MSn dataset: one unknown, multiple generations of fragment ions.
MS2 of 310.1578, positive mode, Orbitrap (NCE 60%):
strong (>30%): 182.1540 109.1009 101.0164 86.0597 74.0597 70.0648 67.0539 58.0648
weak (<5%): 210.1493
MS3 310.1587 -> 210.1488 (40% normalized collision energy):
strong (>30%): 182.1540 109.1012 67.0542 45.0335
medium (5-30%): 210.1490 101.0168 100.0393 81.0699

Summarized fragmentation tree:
C15H24N3O2S+ -(C3H4N2S)-> C12H20NO2+
ADDUCT	[M+H]+
FORMULA	C15H23N3O2S
SMILES	O=C(CN1CCOC2(CCCCCC2)C1)Nc1nccs1
